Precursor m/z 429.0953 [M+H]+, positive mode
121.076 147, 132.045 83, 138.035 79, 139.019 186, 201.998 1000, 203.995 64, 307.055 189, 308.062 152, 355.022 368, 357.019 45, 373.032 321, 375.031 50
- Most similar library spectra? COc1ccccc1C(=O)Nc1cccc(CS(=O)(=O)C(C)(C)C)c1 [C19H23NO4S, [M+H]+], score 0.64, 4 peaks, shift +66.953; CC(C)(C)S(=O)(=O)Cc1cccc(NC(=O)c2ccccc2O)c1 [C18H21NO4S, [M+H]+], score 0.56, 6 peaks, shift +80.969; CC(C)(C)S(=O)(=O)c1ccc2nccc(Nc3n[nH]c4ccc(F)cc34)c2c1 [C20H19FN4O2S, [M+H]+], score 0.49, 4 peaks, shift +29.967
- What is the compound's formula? C18H21FN2O5S2
- functional_groups: amide; sulfone; sulfonamide; benzene ring; aryl fluoride
- Give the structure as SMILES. CC(C)(C)S(=O)(=O)Cc1cccc(NC(=O)c2ccc(S(N)(=O)=O)c(F)c2)c1
- Instrument: Bruker timsTOF Pro 2
- Collision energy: stepped 20/40/60 eV
- Collision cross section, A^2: 204.2
